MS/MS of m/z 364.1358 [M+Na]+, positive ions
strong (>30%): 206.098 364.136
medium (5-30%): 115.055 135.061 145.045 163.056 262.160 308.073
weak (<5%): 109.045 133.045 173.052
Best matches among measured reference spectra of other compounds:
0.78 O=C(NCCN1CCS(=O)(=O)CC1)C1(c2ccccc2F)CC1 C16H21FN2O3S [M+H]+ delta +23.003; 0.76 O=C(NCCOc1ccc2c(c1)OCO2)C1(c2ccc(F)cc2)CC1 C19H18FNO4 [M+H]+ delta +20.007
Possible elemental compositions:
C15H18F3N5O (+0.7 ppm), C17H24FNO3S (+1.4 ppm), C14H25F2NO4S (-1.9 ppm), C12H28ClN5S2 (-2.6 ppm), C9H20F5N5O3 (-6.0 ppm); 45 CHNOPSFCl formulas within 10 ppm
Candidate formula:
C17H24FNO3S
Q: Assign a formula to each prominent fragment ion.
308.073 C13H16FNNaO3S+; 262.160 C16H21FNO+; 206.098 C12H13FNO+; 135.061 C9H8F+; 133.045 C9H6F+; 115.055 C9H7+
Deduced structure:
CC(C)(C)N(CCS(C)(=O)=O)C(=O)C1CC1c1ccccc1F
Identified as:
N-tert-butyl-2-(2-fluorophenyl)-N-(2-methanesulfonylethyl)cyclopropane-1-carboxamide
Instrument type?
Bruker timsTOF Pro 2
Energy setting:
stepped 20/40/60 eV
CCS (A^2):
179.1
